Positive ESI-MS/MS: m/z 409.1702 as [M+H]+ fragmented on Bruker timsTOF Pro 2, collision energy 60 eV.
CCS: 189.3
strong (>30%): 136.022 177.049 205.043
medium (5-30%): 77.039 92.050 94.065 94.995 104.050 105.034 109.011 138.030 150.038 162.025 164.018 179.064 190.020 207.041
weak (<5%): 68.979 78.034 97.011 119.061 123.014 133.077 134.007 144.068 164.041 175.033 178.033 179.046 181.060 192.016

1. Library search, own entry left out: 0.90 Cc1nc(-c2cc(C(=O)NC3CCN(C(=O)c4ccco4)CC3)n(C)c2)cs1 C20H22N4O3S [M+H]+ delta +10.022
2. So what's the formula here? C22H24N4O2S
3. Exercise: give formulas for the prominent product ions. 205.043 C10H9N2OS+, 190.020 C9H6N2OS+, 179.064 C9H11N2S+, 177.049 C9H9N2S+, 162.025 C8H6N2S+, 105.034 C7H5O+, 104.050 C7H6N+, 77.039 C6H5+
4. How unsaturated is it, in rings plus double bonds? 13
5. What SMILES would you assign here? Cc1nc(-c2cc(C(=O)NC3CCN(C(=O)c4ccccc4)CC3)n(C)c2)cs1
